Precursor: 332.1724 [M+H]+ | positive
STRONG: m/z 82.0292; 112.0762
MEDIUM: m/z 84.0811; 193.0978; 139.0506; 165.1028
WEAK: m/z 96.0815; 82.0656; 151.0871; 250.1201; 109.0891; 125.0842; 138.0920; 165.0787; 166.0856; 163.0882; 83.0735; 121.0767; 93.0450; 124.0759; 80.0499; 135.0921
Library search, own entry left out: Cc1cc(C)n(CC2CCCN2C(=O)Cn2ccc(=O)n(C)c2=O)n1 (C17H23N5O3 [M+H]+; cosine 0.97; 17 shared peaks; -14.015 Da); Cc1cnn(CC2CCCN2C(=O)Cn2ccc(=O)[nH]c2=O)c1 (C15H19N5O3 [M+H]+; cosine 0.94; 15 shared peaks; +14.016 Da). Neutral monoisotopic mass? 331.1644. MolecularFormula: C16H21N5O3. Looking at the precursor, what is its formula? C16H22N5O3+. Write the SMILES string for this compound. Cc1cnn(CC2CCCN2C(=O)Cn2ccc(=O)n(C)c2=O)c1. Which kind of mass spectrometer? Bruker timsTOF Pro 2. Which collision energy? 60 eV. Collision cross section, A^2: 174.8.
